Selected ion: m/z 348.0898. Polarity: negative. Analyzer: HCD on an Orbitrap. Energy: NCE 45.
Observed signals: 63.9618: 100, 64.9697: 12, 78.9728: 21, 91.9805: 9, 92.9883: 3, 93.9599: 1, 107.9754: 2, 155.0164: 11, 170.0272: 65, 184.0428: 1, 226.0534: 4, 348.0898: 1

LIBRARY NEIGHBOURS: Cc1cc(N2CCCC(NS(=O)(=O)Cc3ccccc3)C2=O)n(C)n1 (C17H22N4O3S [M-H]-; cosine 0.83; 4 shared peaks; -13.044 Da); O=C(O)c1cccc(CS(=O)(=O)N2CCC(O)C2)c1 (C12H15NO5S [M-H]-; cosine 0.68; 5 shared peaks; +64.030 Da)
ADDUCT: [M-H]-
FORMULA: C17H19NO5S
RDBE: 9
SMILES: C1Oc2ccc(C(C)(O)CNS(=O)(=O)Cc3ccccc3)cc2O1
